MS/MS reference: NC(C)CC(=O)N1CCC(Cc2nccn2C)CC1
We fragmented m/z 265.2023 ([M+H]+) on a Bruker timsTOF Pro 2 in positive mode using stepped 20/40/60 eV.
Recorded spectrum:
strong (>30%): 163.123 [C10H15N2+] 180.150 [C10H18N3+] 222.160 [C12H20N3O+] 248.176 [C14H22N3O+]
medium (5-30%): 95.061 [C5H7N2+] 96.068 [C5H8N2+] 206.129 [C11H16N3O+] 265.202 [C14H25N4O+]
